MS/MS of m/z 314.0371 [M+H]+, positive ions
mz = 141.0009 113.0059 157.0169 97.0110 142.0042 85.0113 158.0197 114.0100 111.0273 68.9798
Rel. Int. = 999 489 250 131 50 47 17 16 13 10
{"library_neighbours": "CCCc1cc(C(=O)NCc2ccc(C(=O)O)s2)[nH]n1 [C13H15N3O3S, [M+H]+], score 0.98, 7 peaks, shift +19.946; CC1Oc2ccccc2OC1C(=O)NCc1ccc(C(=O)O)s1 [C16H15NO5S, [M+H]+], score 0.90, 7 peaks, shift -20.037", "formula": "C12H12ClN3O3S", "precursor_ion": "C12H13ClN3O3S+", "name": "5-{[(4-chloro-1,5-dimethyl-1H-pyrazol-3-yl)formamido]methyl}thiophene-2-carboxylic acid", "smiles": "Cc1c(Cl)c(C(=O)NCc2ccc(C(=O)O)s2)nn1C", "instrument": "Bruker timsTOF Pro 2", "collision_energy": "40 eV", "ccs": "220.8"}
